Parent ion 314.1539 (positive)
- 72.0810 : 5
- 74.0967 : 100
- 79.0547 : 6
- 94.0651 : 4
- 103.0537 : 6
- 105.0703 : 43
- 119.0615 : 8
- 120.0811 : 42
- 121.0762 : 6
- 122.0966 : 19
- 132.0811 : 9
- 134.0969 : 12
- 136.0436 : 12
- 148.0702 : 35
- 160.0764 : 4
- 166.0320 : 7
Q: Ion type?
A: [M+H]+
Q: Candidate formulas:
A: C11H24FN3O4S (-1.7 ppm), C14H23N3O3S (+2.0 ppm), C12H20FN7S (-6.0 ppm); 33 CHNOPSFCl formulas within 10 ppm
Q: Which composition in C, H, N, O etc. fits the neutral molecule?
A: C14H23N3O3S
Q: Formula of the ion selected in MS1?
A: C14H24N3O3S+
Q: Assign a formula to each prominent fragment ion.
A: 134.0969 C9H12N+; 122.0966 C8H12N+; 120.0811 C8H10N+; 105.0703 C8H9+; 74.0967 C4H12N+
Q: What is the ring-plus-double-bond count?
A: 5
Q: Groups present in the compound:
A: amide; sulfonamide; benzene ring
Q: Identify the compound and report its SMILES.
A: CCc1cccc(NC(=O)CNS(=O)(=O)N(CC)CC)c1
Q: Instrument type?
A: Bruker timsTOF Pro 2
Q: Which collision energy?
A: 40 eV
Q: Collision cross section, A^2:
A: 174.4
